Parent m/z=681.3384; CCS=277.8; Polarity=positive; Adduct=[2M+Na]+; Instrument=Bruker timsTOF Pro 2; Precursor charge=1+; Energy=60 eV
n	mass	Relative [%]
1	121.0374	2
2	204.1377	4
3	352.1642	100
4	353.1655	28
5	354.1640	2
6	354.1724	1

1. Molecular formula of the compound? C18H23N3O3
2. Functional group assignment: amide, alcohol, tertiary amine, benzene ring, piperidine
3. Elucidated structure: Cc1cc(NC(=O)CN2CCCC(CO)(c3ccccc3)C2)no1
